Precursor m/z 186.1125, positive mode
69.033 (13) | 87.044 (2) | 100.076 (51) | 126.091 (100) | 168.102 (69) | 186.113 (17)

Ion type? [M+H]+. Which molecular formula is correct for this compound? C9H15NO3. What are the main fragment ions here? 168.102 C9H14NO2+; 126.091 C7H12NO+; 100.076 C5H10NO+; 69.033 C4H5O+. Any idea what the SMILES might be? CC(CC(=O)O)N1CCCCC1=O. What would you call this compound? 3-(2-oxopiperidin-1-yl)butanoic acid. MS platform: Orbitrap ID-X. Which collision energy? 20% (normalized).
